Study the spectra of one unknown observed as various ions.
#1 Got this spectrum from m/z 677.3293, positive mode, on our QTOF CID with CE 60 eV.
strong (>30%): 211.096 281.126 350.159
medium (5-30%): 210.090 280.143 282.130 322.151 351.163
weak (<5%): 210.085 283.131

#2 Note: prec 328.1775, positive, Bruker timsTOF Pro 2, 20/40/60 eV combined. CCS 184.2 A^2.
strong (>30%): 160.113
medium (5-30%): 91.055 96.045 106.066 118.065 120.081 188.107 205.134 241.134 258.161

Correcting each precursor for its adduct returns 327.1700 from 677.3293 as [2M+Na]+, 327.1702 from 328.1775 as [M+H]+.
Question: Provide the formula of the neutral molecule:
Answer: C17H21N5O2
Question: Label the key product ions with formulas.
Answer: from the [2M+Na]+ precursor, 350.159 C17H21N5NaO2+
Question: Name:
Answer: N-({1-[1-(4-methylphenyl)-2-oxopiperidin-3-yl]-1H-1,2,3-triazol-4-yl}methyl)acetamide
Question: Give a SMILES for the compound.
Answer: c1cc(C)ccc1N1CCCC(n2cc(CNC(C)=O)nn2)C1=O
